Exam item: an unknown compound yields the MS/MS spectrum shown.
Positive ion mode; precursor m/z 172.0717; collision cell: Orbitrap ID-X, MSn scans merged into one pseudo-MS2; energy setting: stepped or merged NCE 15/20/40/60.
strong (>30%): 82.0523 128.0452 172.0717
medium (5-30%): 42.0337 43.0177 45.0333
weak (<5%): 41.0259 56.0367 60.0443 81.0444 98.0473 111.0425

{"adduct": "[M+H]+", "formula": "C6H9N3O3", "smiles": "Cc1ncc([N+](=O)[O-])n1CCO", "name": "metronidazole"}
